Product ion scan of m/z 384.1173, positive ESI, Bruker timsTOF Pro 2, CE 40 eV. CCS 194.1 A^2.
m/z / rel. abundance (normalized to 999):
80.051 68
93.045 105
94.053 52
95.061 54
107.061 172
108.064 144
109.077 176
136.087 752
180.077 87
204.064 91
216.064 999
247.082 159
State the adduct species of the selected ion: [M+H]+. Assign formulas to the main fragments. 247.082 C11H12F3NO2+; 216.064 C10H9F3NO+; 204.064 C9H9F3NO+; 136.087 C7H10N3+. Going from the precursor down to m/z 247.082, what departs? C6H5N2O2. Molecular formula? C17H16F3N3O4. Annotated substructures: carboxylic acid; tertiary amine; benzene ring; morpholine; trifluoromethyl. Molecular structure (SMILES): O=C(O)c1cnc(CN2CCOC(c3cccc(OC(F)(F)F)c3)C2)cn1.
